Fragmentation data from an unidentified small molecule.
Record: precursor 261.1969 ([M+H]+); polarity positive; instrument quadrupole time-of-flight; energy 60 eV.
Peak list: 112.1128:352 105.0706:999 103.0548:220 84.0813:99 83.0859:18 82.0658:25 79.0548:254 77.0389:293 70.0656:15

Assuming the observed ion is [M+H]+, M is 261.1969 - 1.0073 = 260.1896 Da.
Candidate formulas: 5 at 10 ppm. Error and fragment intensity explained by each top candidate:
C13H25FN2O2 -1.5 ppm, 22%
C16H24N2O +2.9 ppm, 100%
C14H29O2P -3.4 ppm, 1%
C15H29ClO -4.1 ppm, 1%
C9H21FN8 +8.8 ppm, 34%
Most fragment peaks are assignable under C16H24N2O, so it is kept (+2.9 ppm, RDBE 6).
Consistent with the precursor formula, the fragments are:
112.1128 C7H14N+, loss of C9H11NO
105.0706 C8H9+, loss of C8H16N2O
103.0548 C8H7+, loss of C8H18N2O
84.0813 C5H10N+, loss of C11H15NO; tetrahydropyridinium (piperidine type)
79.0548 C6H7+, loss of C10H18N2O
77.0389 C6H5+, loss of C10H20N2O; phenyl
Identified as Cc1ccc(CC(=O)NCC2(C)CCNCC2)cc1 (molecular formula C16H24N2O).
Exact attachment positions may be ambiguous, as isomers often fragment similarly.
